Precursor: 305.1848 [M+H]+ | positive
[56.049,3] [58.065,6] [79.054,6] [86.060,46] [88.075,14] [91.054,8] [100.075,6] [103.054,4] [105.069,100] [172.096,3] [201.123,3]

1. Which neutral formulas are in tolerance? C12H25ClN6O (-1.0 ppm), C17H27ClF2 (+1.9 ppm), C17H24N2O3 (-3.8 ppm), C15H23F3N2O (+4.2 ppm), C13H20N8O (+5.0 ppm); 9 CHNOPSFCl formulas within 5 ppm
2. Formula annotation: C17H24N2O3
3. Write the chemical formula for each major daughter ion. 105.069 C8H9+; 88.075 C4H10NO+; 86.060 C4H8NO+
4. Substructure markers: 100.075 = methylene-morpholinium, 91.054 = benzyl/tropylium
5. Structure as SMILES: C1CN(C(C)c2ccccc2)CC(C(=O)N2CCOCC2)O1
6. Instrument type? Orbitrap ID-X
7. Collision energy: 60% (normalized)
